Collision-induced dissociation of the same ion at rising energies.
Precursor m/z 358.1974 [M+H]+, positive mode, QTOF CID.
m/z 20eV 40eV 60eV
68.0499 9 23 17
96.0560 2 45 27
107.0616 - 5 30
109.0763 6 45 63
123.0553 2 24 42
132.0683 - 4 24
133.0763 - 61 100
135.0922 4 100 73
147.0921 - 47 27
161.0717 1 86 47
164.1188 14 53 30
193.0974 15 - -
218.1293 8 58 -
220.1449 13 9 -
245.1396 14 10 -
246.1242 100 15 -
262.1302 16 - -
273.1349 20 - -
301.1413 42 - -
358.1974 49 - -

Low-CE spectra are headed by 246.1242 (C13H16N3O2+); high-CE spectra are headed by 133.0763 (C8H9N2+).
Formula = C17H23N7O2
Smiles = Cc1c(C2C(C(=O)NCc3cnnn3C)CC(=O)N2C2CC2)cnn1C
